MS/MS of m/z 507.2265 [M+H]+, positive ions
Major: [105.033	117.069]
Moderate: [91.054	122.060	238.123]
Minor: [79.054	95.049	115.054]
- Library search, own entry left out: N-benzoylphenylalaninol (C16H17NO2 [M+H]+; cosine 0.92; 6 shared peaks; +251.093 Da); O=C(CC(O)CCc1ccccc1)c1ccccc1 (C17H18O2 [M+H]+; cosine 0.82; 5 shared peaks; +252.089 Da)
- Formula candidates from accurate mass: C18H35N8O5PS (+0.7 ppm), C27H31ClN6O2 (-0.9 ppm), C30H32F2N2OS (-2.2 ppm), C32H30N2O4 (-2.6 ppm), C19H37F3N4O4S2 (-3.2 ppm); 151 CHNOPSFCl formulas within 5 ppm
- State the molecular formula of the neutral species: C32H30N2O4
- Annotate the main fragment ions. 238.123 C16H16NO+, 122.060 C7H8NO+, 117.069 C9H9+, 105.033 C7H5O+, 91.054 C7H7+, 79.054 C6H7+
- Functional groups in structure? ester, amide, benzene ring
- In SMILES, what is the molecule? O=C(NC(COC(=O)C(Cc1ccccc1)NC(=O)c1ccccc1)Cc1ccccc1)c1ccccc1
- State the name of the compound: Asperphenamate
- From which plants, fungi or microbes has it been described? Penicillium spathulatum, Begonia nantoensis, Penicillium megasporum, among others
- Instrument: Orbitrap ID-X
- CE: 60% (normalized)
